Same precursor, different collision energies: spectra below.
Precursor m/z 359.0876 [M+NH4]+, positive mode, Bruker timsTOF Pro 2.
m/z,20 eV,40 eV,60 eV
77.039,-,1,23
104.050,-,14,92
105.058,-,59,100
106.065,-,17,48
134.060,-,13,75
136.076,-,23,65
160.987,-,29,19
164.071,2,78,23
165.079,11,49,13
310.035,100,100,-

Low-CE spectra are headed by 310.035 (C14H10F2NO3S+); high-CE spectra are headed by 105.058 (C7H7N+).
Note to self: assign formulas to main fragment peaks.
310.035 C14H10F2NO3S+, 165.079 C9H11NO2+, 134.060 C8H8NO+, 106.065 C7H8N+, 105.058 C7H7N+, 104.050 C7H6N+, 77.039 C6H5+
Molecular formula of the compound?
C15H13F2NO4S
Molecular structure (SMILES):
COC(=O)c1ccc(C)c(NS(=O)(=O)c2ccc(F)cc2F)c1
Proper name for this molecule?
methyl 3-(2,4-difluorobenzenesulfonamido)-4-methylbenzoate
